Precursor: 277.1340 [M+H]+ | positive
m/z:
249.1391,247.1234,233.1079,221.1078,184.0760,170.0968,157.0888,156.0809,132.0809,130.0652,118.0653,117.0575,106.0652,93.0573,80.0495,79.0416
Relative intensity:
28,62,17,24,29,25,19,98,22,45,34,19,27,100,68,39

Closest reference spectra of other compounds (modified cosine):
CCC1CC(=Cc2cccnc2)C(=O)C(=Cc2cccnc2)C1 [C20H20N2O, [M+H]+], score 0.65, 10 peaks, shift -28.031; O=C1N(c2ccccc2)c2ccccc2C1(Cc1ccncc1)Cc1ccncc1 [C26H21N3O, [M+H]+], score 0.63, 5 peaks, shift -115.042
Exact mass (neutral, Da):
276.1263
Molecular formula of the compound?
C18H16N2O
Chemical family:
Pyridines and derivatives
Identify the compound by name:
SC66
Proposed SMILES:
O=C1C(=Cc2ccncc2)CCCC1=Cc1ccncc1
Instrument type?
Orbitrap ID-X
Energy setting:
NCE 60%
